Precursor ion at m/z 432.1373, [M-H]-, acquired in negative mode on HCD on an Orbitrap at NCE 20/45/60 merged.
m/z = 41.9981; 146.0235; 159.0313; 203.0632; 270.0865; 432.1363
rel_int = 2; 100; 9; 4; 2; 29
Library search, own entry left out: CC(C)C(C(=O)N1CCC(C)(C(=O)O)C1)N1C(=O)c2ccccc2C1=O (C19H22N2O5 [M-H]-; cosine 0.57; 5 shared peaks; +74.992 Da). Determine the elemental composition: C24H23N3O3S. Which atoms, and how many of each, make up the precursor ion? C24H22N3O3S-. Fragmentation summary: 203.0632 C11H11N2S-; 159.0313 C9H5NO2-; 146.0235 C8H4NO2-. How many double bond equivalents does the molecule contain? 15. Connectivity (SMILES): Cc1ccc(-c2nc(NC(=O)C(C(C)C)N3C(=O)c4ccccc4C3=O)sc2C)cc1.
